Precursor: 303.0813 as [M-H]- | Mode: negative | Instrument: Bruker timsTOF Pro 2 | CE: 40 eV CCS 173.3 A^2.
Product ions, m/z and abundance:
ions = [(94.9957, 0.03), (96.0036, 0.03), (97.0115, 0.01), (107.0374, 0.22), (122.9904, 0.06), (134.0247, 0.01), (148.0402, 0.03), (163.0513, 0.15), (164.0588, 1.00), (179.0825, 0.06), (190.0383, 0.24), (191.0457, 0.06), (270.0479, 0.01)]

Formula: C15H16N2O3S
Smiles: O=C(NC)c1cc(OC)ccc1NC(=O)Cc1cccs1
Name: 5-methoxy-N-methyl-2-[2-(thiophen-2-yl)acetamido]benzamide
